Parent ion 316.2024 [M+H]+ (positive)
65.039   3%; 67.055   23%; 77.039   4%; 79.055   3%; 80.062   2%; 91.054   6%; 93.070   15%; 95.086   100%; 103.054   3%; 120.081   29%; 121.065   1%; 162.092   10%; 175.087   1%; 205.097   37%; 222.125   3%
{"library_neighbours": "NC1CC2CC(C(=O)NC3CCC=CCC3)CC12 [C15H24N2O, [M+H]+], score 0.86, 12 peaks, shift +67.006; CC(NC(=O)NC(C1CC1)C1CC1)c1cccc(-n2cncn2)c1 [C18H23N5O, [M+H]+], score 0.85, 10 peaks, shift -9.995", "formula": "C18H25N3O2", "diagnostic_ions": "91.054 = benzyl/tropylium, 77.039 = phenyl", "groups": "amide, urea, benzene ring", "smiles": "CC(=O)Nc1ccc(CCNC(=O)NC(C2CC2)C2CC2)cc1", "instrument": "Bruker timsTOF Pro 2", "collision_energy": "20/40/60 eV combined", "ccs": "176.9"}
